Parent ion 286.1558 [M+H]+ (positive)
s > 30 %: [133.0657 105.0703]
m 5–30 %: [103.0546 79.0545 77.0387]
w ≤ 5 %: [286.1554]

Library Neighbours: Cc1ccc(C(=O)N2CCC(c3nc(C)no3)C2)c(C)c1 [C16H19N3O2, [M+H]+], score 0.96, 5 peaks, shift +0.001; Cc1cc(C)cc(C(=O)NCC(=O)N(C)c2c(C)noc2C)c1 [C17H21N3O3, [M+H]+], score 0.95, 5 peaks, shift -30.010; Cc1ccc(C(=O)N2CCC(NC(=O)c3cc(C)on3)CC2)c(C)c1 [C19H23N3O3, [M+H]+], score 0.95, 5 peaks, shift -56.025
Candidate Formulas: C7H21FN7O2P (+2.4 ppm), C16H19N3O2 (+2.8 ppm), C11H19F4N3O (+7.4 ppm), C13H23N3O2S (-9.0 ppm); 21 CHNOPSFCl formulas within 10 ppm
Formula: C16H19N3O2
Fragments: 133.0657 C9H9O+, 105.0703 C8H9+, 103.0546 C8H7+, 77.0387 C6H5+
Smiles: Cc1noc(C2CCN(C(=O)c3cccc(C)c3C)C2)n1
Instrument: Bruker timsTOF Pro 2
Collision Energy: 20/40/60 eV combined
Ccs: 167.3
